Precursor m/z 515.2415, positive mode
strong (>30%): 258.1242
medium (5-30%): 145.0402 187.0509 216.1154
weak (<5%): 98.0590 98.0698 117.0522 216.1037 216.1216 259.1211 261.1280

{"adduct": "[2M+H]+", "formula": "C14H15N3O2", "fragments": "258.1242 C14H16N3O2+; 187.0509 C10H7N2O2+; 145.0402 C8H5N2O+", "rdbe": "9", "groups": "amide; benzene ring; pyrrolidine", "smiles": "Cc1nc(-c2cccc(C(=O)N3CCCC3)c2)no1", "name": "5-methyl-3-[3-(pyrrolidine-1-carbonyl)phenyl]-1,2,4-oxadiazole", "instrument": "Bruker timsTOF Pro 2", "collision_energy": "20/40/60 eV combined", "ccs": "221.2"}
